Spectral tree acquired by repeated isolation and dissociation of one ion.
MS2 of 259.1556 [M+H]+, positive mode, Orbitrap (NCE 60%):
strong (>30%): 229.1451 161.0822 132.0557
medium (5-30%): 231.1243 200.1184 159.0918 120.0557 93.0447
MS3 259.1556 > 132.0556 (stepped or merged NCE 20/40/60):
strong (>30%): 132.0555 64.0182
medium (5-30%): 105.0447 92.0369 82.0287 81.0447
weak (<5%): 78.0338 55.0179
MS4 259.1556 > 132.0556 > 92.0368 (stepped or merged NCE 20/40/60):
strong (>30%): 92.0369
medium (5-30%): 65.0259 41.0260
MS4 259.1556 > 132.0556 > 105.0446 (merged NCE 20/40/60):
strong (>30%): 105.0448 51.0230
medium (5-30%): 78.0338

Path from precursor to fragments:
C14H19N4O+ -(C7H13NO)-> C7H6N3+ -(C2H2N)-> C5H4N2+
C14H19N4O+ -(C7H13NO)-> C7H6N3+ -(CHN)-> C6H5N2+
Neutral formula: C14H18N4O. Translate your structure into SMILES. Cc1nc(N2CCC3(CCO3)CC2)c2cc[nH]c2n1.
